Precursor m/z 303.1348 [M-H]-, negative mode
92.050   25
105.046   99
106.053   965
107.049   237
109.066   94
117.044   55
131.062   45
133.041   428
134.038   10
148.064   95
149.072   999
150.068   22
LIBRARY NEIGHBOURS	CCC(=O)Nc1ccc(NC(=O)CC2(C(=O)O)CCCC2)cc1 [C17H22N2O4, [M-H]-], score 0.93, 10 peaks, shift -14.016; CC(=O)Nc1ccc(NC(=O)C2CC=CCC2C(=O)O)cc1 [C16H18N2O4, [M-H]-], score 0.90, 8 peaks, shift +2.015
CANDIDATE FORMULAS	C16H20N2O4 (-0.8 ppm), C10H21N6O3P (+2.6 ppm), C17H21FN2S (+3.7 ppm), C11H23F3N2O2S (-3.8 ppm), C9H17FN8O3 (+4.3 ppm); 31 CHNOPSFCl formulas within 10 ppm
FORMULA	C16H20N2O4
SMILES	CC(=O)Nc1ccc(NC(=O)CC2(C(=O)O)CCCC2)cc1
INSTRUMENT	Bruker timsTOF Pro 2
COLLISION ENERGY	60 eV
CCS	178.0
